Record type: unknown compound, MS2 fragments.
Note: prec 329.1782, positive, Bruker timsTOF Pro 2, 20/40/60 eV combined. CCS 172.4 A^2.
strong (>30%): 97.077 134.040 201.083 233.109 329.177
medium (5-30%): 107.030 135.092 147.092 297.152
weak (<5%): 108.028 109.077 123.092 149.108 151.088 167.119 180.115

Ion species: [M+H]+. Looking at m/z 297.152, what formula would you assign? C17H18FN4+. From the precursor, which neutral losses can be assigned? CH4O (methanol) to 297.152. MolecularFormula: C18H21FN4O. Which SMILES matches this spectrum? c1cc(C#N)c(F)c(CN2CC(OC)CC2c2nc(C)c(C)[nH]2)c1.
